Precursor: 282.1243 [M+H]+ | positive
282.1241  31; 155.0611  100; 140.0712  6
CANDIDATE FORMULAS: C9H15N9S (-0.3 ppm), C16H15N3O2 (+2.1 ppm), C13H19ClF3N (+4.3 ppm); 22 CHNOPSFCl formulas within 10 ppm
FORMULA: C16H15N3O2
FRAGMENTS: 155.0611 C10H7N2+; 140.0712 C7H10NO2+
SMILES: CC1(C)CC(=O)N(Cc2cn3ccccc3c2C#N)C1=O
NAME: 2-[(3,3-dimethyl-2,5-dioxopyrrolidin-1-yl)methyl]indolizine-1-carbonitrile
INSTRUMENT: Bruker timsTOF Pro 2
COLLISION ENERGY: 20 eV
CCS: 167.4
